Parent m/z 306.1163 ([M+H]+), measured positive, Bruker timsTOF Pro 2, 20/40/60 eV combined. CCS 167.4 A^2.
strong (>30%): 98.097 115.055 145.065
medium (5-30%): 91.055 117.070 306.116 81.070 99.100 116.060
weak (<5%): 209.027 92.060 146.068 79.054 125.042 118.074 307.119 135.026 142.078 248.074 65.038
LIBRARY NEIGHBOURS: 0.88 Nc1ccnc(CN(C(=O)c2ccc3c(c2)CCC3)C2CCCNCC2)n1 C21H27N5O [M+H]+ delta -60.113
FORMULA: C16H19NO3S
DIAGNOSTIC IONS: 91.055 = benzyl/tropylium
RDBE: 8
GROUPS: amide; sulfone; benzene ring
NAME: N-cyclopropyl-5-methyl-1,1-dioxo-N-(prop-2-en-1-yl)-2,3-dihydro-1lambda6-benzothiophene-2-carboxamide
SMILES: c1cc2c(cc1C)CC(C(=O)N(CC=C)C1CC1)S2(=O)=O
